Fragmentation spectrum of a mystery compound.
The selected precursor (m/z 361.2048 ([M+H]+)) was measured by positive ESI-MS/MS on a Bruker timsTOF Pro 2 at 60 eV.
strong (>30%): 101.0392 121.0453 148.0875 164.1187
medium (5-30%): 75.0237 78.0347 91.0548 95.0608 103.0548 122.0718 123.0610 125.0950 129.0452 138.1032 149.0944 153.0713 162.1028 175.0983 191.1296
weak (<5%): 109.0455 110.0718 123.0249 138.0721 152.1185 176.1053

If [M+H]+ is correct, the neutral compound is 361.2048 - 1.0073 = 360.1975 Da.
Mass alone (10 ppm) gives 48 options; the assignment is C19H25FN4O2, error +3.8 ppm, RDBE 9.
Candidate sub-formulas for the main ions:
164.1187 C9H14N3+, loss of C10H12FNO2
162.1028 C9H12N3+, loss of C10H14FNO2
153.0713 C9H10FO+, loss of C10H16N4O
148.0875 C8H10N3+, loss of C11H16FNO2
121.0453 C8H6F+, loss of C11H20N4O2
Structure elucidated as COC(C)(C(=O)NC1CCc2nc(C(C)C)nn2C1)c1ccccc1F; its formula is C19H25FN4O2.
